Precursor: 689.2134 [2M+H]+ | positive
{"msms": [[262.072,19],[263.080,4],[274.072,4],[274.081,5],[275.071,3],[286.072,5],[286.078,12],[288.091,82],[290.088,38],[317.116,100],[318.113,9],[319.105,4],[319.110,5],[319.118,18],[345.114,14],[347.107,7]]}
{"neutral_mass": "344.1040", "formula": "C17H17ClN4O2", "rdbe": "11", "smiles": "Cc1c(Cl)cccc1C(=O)Nc1ccc(N2CCNC(=O)C2)nc1", "instrument": "Bruker timsTOF Pro 2", "collision_energy": "60 eV", "ccs": "259.2"}
